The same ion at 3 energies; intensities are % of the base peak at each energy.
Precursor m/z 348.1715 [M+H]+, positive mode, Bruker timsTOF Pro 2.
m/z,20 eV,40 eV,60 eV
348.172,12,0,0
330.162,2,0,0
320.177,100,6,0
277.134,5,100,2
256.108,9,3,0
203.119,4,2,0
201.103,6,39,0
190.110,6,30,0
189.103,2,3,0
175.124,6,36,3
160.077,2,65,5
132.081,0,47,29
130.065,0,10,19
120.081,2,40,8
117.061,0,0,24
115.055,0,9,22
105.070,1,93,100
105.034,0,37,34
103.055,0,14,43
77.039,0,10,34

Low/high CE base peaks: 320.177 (C20H22N3O+) / 105.070 (C8H9+).
{"formula": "C21H21N3O2", "smiles": "Cc1ccccc1C1C(=O)NCCN1Cc1cc(-c2ccccc2)on1", "name": "3-(2-methylphenyl)-4-[(5-phenyl-1,2-oxazol-3-yl)methyl]piperazin-2-one"}
